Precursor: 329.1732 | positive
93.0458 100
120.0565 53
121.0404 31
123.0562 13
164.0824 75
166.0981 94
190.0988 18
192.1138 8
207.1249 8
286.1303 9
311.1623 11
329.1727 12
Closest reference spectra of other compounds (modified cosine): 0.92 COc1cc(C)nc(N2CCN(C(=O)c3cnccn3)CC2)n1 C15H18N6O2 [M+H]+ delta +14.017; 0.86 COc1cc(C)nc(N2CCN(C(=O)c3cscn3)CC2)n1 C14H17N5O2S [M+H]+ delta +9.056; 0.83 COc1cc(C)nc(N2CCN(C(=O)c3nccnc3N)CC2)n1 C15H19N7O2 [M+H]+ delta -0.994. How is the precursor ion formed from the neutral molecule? [M+H]+. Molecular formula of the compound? C16H20N6O2. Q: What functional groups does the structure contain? amide; methoxy; piperazine; pyrimidine. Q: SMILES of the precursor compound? c1c(C)nc(N2CCN(C(=O)c3cnc(C)cn3)CC2)nc1OC. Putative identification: 4-methoxy-6-methyl-2-[4-(5-methylpyrazine-2-carbonyl)piperazin-1-yl]pyrimidine. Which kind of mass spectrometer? Bruker timsTOF Pro 2. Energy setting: 40 eV.
